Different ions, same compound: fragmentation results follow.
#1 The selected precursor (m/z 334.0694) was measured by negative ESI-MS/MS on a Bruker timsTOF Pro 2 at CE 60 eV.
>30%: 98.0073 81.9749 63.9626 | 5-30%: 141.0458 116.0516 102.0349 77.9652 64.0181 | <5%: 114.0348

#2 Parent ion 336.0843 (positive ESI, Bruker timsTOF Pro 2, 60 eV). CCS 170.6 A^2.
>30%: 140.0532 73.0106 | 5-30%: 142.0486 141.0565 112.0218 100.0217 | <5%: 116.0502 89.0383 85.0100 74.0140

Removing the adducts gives 335.0767 from 334.0694 as [M-H]-, 335.0770 from 336.0843 as [M+H]+.
Q: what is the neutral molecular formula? C15H17N3O2S2. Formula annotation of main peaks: from the [M+H]+ precursor, 140.0532 C7H10NS+, 116.0502 C8H6N+, 100.0217 C4H6NS+, 89.0383 C7H5+. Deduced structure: Cc1cnc(C(C)(C)NS(=O)(=O)Cc2cccc(C#N)c2)s1.
